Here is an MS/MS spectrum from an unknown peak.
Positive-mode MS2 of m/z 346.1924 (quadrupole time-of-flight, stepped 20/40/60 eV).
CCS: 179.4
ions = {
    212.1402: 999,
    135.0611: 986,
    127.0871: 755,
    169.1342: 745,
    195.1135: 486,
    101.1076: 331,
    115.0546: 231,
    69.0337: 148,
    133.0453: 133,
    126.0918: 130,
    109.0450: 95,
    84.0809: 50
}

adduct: [M+H]+
formula: C19H24FN3O2
smiles: O=C(NC1CCc2c(F)cccc21)N1CCCN(C(=O)C2CC2)CC1
